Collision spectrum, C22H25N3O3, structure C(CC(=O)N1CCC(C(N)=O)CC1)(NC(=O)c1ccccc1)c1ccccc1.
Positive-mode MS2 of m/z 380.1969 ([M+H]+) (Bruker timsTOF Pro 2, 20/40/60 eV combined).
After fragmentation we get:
s [>30%]: 103.0552 [C8H7+], 105.0346 [C7H5O+], 112.0768 [C6H10NO+], 129.1030 [C6H13N2O+], 131.0501 [C9H7O+], 210.0923 [C14H12NO+], 252.1027 [C16H14NO2+], 259.1453 [C15H19N2O2+], 380.1974 [C22H26N3O3+]
m [5-30%]: 77.0397 [C6H5+], 84.0819 [C5H10N+], 110.0610 [C6H8NO+], 127.0874 [C6H11N2O+], 155.0824 [C7H11N2O2+]
w [<5%]: 82.0663 [C5H8N+], 94.0659 [C6H8N+]
Collision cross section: 196.1
